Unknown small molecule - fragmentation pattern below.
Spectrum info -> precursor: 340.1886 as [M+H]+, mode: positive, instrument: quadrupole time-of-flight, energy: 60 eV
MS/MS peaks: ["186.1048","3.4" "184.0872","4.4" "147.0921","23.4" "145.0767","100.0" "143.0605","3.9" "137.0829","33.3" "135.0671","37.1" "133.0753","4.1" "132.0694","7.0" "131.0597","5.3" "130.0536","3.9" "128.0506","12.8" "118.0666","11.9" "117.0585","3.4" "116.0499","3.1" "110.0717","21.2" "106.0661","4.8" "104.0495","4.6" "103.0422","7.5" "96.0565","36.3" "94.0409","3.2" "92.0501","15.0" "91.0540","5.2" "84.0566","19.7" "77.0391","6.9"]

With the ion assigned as [M+H]+, the free molecule has mass 340.1886 - 1.0073 = 339.1813.
A 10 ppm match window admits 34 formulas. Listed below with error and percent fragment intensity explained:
C17H21N7O +1.7 ppm, 98%
C14H22FN7O2 -1.7 ppm, 96%
C15H26N5O2P -3.2 ppm, 96%
Most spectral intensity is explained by C17H21N7O; it sits at +1.7 ppm with RDBE 11.
Going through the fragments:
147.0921 C9H11N2+, loss of C8H11N5O
145.0767 C9H9N2+, loss of C8H13N5O
137.0829 C6H9N4+, loss of C11H13N3O
135.0671 C6H7N4+, loss of C11H15N3O
132.0694 C8H8N2+, loss of C9H14N5O
128.0506 C9H6N+, loss of C8H16N6O
110.0717 C5H8N3+, loss of C12H14N4O
96.0565 C4H6N3+, loss of C13H16N4O
84.0566 C3H6N3+, loss of C14H16N4O
Give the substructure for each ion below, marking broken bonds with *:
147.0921 *Cc1nc2ccccc2n1C
145.0767 *Cc1nc2ccccc2n1C
137.0829 *C1Cn2c(C)nnc2CN1*
135.0671 *C1Cn2c(C)nnc2CN1*
The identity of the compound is CNC(=O)C1Cn2c(C)nnc2CN1Cc1nc2ccccc2n1C, formula C17H21N7O.
Note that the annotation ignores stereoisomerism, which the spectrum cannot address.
